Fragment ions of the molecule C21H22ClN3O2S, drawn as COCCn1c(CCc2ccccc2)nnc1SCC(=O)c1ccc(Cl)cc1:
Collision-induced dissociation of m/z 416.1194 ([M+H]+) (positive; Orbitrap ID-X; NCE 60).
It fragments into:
59.0489 999 C3H7O+
79.0209 46
91.0540 108 C7H7+
125.0150 338 C7H6Cl+
130.0649 67
132.0801 55
138.9943 123 C7H4ClO+
174.1026 58 C10H12N3+
204.0589 72 C10H10N3S+
205.0671 77
218.0749 73 C11H12N3S+
358.0770 44 C18H17ClN3OS+
